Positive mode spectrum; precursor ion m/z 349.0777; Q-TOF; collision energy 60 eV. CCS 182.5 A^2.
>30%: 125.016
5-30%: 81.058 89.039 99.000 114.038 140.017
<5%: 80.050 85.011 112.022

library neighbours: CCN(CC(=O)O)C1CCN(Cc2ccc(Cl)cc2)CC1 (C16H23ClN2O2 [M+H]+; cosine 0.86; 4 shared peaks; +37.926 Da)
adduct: [M+H]+
formula: C17H17ClN2O2S
smiles: Cc1cc(NC(=O)C2CC2)sc1C(=O)NCc1ccccc1Cl
